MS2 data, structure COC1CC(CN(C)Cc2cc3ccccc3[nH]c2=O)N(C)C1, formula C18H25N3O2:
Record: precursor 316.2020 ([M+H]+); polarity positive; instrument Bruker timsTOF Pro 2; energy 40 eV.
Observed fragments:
m/z 128.1076 (100) (C7H14NO+);
m/z 96.0810 (28) (C6H10N+);
m/z 94.0656 (6) (C6H8N+);
m/z 81.0573 (4) (C5H7N+);
m/z 158.0608 (4) (C10H8NO+);
m/z 85.0649 (4) (C5H9O+);
m/z 100.0760 (2) (C5H10NO+);
m/z 82.0643 (2) (C5H8N+)
